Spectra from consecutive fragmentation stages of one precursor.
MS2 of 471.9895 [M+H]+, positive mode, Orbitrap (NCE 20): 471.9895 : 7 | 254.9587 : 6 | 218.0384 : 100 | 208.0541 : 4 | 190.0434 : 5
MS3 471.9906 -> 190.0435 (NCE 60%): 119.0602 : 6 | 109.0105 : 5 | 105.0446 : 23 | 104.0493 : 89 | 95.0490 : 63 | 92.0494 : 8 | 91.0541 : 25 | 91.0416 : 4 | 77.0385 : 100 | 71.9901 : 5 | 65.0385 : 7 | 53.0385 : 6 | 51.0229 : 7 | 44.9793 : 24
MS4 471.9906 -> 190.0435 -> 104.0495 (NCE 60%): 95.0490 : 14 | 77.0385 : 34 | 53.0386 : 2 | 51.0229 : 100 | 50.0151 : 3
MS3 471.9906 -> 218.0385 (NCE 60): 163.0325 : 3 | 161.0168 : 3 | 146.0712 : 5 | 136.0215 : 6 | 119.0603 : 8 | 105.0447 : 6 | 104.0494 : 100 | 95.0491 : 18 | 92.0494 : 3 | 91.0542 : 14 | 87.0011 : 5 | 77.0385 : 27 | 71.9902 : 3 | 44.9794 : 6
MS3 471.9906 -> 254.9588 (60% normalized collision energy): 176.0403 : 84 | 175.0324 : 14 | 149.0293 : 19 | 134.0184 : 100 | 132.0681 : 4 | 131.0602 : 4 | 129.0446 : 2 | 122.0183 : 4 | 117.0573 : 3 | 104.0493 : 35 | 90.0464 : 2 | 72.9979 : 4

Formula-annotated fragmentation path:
C19H15BrN5OS2+ -(C10H7BrN2OS)-> C9H8N3S+
C19H15BrN5OS2+ -(C9H7BrN2S)-> C10H8N3OS+
C19H15BrN5OS2+ -(C10H7N3OS)-> C9H8BrN2S+
formula	C19H14BrN5OS2
smiles	O=C(CSc1ncn(-c2ccccc2)n1)Nc1nc(-c2ccc(Br)cc2)cs1
name	N-[4-(4-bromophenyl)-1,3-thiazol-2-yl]-2-[(1-phenyl-1H-1,2,4-triazol-3-yl)sulfanyl]acetamide
